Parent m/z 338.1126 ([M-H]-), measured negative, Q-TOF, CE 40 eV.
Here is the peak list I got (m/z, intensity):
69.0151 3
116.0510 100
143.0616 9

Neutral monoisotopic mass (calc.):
339.1195
Precursor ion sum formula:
C16H15F3N3O2-
Which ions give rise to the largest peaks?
143.0616 C9H7N2-
Interpret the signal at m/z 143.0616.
C9H7N2-
Name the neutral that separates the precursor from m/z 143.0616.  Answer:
C7H8F3NO2
From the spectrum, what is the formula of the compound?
C16H16F3N3O2
How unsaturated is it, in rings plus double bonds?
9
Q: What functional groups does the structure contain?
carboxylic acid; tertiary amine; benzene ring; pyrrolidine; pyrazole; trifluoromethyl
Compound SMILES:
c1cc(CN2CC(C(=O)O)C(C(F)(F)F)C2)nn1-c1ccccc1
